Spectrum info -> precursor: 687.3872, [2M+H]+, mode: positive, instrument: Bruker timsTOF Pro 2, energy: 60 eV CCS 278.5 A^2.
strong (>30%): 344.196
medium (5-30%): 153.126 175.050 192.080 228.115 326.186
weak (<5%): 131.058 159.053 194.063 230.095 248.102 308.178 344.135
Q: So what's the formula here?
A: C19H25N3O3
Q: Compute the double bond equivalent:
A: 9
Q: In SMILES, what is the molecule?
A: O=C(NC1CCOC2(CCCCC2)C1)c1ccc2[nH]c(CO)nc2c1
